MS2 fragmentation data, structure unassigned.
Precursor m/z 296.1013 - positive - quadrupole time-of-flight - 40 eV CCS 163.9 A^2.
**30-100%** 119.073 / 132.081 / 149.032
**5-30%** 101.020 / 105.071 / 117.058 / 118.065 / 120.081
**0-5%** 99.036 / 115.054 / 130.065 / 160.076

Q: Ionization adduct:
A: [M+H]+
Q: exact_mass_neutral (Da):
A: 295.0932
Q: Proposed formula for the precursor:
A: C14H13F3N3O+
Q: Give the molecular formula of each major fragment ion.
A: 149.032 C5H4F3N2+; 132.081 C9H10N+; 120.081 C8H10N+; 119.073 C8H9N+; 118.065 C8H8N+
Q: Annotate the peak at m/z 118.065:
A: C8H8N+
Q: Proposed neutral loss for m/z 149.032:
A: C9H9NO
Q: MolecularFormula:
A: C14H12F3N3O
Q: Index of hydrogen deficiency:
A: 9
Q: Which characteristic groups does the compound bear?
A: amide; benzene ring; pyrazole; trifluoromethyl
Q: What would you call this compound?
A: 1-(2,3-dihydro-1H-indol-1-yl)-2-[3-(trifluoromethyl)-1H-pyrazol-1-yl]ethan-1-one
Q: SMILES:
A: O=C(Cn1ccc(C(F)(F)F)n1)N1CCc2ccccc21
